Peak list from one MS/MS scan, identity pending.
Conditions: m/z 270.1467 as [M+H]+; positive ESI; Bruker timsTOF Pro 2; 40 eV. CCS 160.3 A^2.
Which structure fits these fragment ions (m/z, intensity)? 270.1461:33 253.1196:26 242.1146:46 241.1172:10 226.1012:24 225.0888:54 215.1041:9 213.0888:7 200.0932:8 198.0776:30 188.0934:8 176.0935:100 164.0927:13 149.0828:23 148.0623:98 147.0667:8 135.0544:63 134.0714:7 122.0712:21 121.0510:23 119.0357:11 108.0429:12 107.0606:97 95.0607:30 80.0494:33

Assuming [M+H]+, what neutral mass results? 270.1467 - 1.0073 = 269.1394 Da.
My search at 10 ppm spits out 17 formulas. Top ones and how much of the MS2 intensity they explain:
C13H15N7 +2.0 ppm, 96%
C10H16FN7O -2.3 ppm, 87%
C12H20ClN5 -4.8 ppm, 54%
C12H19N3O4 +6.9 ppm, 90%
Preferred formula C13H15N7 -- +2.0 ppm, RDBE 10, strongest fragment support.
Identify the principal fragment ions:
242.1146 C11H12N7+, loss of ethylene (C2H4)
225.0888 C11H9N6+, loss of C2H7N
176.0935 C8H10N5+, loss of C5H6N2
148.0623 C6H6N5+, loss of C7H10N2
135.0544 C5H5N5+, loss of C8H11N2
107.0606 C6H7N2+, loss of C7H9N5
95.0607 C5H7N2+, loss of C8H9N5
Fragment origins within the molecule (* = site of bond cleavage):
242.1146 *n1cnc2c(NCc3ncc(C)cn3)ncnc21
176.0935 *CNc1ncnc2c1ncn2CC
135.0544 *Nc1ncnc2c1ncn2*
107.0606 *Cc1ncc(C)cn1
Formula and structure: C13H15N7; CCn1cnc2c(NCc3ncc(C)cn3)ncnc21
